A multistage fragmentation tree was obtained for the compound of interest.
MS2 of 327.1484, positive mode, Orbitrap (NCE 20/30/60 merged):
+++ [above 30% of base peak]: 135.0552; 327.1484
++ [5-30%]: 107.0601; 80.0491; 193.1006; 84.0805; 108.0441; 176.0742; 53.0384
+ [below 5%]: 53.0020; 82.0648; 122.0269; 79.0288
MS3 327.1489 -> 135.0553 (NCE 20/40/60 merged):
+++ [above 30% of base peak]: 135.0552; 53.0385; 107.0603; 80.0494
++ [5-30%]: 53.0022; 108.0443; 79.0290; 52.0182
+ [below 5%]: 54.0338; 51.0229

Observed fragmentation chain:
C14H23N4O3S+ -(C7H16N2O2S)-> C7H7N2O+
adduct	[M+H]+
formula	C14H22N4O3S
smiles	CCc1ncncc1C(=O)NC1CCN(S(=O)(=O)CC)CC1
